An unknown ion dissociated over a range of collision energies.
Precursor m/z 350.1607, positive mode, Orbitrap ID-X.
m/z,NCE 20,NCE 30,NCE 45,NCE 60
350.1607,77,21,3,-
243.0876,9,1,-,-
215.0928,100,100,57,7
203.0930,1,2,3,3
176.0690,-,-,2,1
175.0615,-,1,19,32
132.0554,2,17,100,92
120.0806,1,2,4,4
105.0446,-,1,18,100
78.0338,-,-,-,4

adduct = [M+H]+
fragments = 215.0928 C11H11N4O+, 175.0615 C8H7N4O+, 132.0554 C7H6N3+
formula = C19H19N5O2
smiles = Cc1ccccc1NC(=O)Cn1nc(-c2cccnc2)n(C2CC2)c1=O
